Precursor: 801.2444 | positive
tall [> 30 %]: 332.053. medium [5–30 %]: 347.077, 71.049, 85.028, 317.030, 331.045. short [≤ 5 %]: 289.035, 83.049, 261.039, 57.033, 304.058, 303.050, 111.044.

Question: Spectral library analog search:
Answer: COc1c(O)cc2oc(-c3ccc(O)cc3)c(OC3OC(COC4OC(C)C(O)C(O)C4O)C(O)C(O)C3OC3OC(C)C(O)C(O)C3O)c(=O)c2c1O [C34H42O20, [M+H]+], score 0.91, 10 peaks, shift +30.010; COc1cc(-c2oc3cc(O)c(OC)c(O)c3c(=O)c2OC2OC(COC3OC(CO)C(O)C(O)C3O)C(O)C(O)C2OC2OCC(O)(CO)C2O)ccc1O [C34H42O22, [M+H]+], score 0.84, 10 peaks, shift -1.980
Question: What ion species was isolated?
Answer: [M+H]+
Question: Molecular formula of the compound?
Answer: C35H44O21
Question: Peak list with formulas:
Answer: 347.077 C17H15O8+; 332.053 C16H12O8+; 331.045 C16H11O8+; 85.028 C4H5O2+; 83.049 C5H7O+; 71.049 C4H7O+
Question: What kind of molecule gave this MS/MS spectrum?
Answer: Flavonoid glycosides
Question: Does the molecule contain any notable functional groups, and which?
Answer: phenol, alcohol, methoxy, glycoside, benzene ring
Question: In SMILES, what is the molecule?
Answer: Oc1cc2oc(-c3ccc(O)c(OC)c3)c(OC3OC(COC4OC(C)C(O)C(O)C4O)C(O)C(O)C3OC3OC(C)C(O)C(O)C3O)c(=O)c2c(O)c1OC
Question: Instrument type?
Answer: Orbitrap ID-X
Question: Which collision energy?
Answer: NCE 60
